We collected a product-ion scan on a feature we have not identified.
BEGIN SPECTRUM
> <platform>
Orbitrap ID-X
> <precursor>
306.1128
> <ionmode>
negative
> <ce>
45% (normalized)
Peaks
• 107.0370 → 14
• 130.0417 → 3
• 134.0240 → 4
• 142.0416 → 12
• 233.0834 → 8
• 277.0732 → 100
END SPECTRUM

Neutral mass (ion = [M-H]-): 306.1128 + 1.0073 = 307.1201 Da.
How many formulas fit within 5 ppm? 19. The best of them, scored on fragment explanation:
C9H15F2N7O3 -1.2 ppm, 100%
C19H17NO3 -2.5 ppm, 100%
C10H19FN5O3P -2.9 ppm, 100%
C12H17N7OS -4.7 ppm, 92%
Parsimony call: C19H17NO3 (-2.5 ppm, RDBE 12) beats C9H15F2N7O3, which covers the fragments equally but needs more heteroatom kinds.
Proposed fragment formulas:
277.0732 C17H11NO3-, loss of C2H5
233.0834 C16H11NO-, loss of C3H5O2
142.0416 C10H6O-, loss of C9H10NO2
134.0240 C7H4NO2-, loss of C12H12O
107.0370 C6H5NO-, loss of C13H11O2
Bond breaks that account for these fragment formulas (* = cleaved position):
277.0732 *Oc1ccc(NC(=O)c2cc3ccccc3cc2O)cc1
142.0416 *c1cc2ccccc2cc1O
134.0240 *Oc1ccc(NC(*)=O)cc1
107.0370 *Nc1ccc(O*)cc1
The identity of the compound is CCOc1ccc(NC(=O)c2cc3ccccc3cc2O)cc1, formula C19H17NO3.
